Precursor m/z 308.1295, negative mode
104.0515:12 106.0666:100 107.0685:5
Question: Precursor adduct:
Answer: [M-H]-
Question: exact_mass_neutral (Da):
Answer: 309.1365
Question: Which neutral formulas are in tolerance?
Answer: C19H19NO3 (+0.9 ppm), C13H25Cl2N3O (-2.2 ppm), C9H20ClF4N5 (+7.9 ppm); 32 CHNOPSFCl formulas within 10 ppm
Question: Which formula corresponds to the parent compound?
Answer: C19H19NO3
Question: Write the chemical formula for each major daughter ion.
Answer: 106.0666 C7H8N-; 104.0515 C7H6N-
Question: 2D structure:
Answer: Cc1cccc(C2(C(=O)Nc3ccc(C)c(C(=O)O)c3)CC2)c1
Question: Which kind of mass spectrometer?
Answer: Bruker timsTOF Pro 2
Question: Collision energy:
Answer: 60 eV
Question: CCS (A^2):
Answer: 178.6
